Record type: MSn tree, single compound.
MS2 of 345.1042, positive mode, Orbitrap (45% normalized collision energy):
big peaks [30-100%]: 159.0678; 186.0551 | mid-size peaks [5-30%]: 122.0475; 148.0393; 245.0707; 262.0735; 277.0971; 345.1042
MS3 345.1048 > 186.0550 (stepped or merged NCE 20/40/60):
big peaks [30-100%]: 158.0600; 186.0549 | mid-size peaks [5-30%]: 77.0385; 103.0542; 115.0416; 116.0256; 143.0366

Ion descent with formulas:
C18H15F2N2O3+ -(C7H7F2NO)-> C11H8NO2+
adduct: [M+H]+
formula: C18H14F2N2O3
smiles: COc1ccc2nccc(C(=O)Nc3cccc(OC(F)F)c3)c2c1
name: N-[3-(difluoromethoxy)phenyl]-6-methoxyquinoline-4-carboxamide
